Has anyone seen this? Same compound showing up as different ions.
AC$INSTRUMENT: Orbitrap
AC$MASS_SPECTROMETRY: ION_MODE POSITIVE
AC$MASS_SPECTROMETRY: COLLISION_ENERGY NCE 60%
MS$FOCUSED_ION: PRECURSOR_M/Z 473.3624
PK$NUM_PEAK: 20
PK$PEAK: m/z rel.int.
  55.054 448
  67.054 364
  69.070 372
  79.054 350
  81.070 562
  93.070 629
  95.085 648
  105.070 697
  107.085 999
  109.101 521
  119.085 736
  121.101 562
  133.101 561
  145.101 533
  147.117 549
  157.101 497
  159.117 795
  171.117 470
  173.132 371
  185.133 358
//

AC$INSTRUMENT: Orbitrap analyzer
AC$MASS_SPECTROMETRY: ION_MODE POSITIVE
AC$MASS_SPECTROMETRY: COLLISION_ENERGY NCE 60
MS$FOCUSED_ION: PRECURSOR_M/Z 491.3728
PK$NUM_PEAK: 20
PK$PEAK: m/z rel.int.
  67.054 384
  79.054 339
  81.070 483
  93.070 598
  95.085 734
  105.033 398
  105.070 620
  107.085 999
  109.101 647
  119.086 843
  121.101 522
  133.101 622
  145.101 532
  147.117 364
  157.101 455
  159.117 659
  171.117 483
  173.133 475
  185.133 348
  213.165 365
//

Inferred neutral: 508.3763 from 473.3624 as [M+H-2H2O]+; 508.3761 from 491.3728 as [M+H-H2O]+
1. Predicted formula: C30H52O6
2. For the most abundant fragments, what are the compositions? from the [M+H-2H2O]+ precursor, 159.117 C12H15+, 119.085 C9H11+, 107.085 C8H11+, 105.070 C8H9+, 95.085 C7H11+
3. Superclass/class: Triterpenoids
4. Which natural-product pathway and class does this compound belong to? Terpenoids; Triterpenoids
5. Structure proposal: CC(C)(O)C(O)CCC(CO)C1CCC2(C)C3=C(CC(O)C12C)C1(C)CC(O)C(O)C(C)(C)C1CC3
6. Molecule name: Fasciculol C
7. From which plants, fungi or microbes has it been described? Hypholoma fasciculare, Hypholoma lateritium
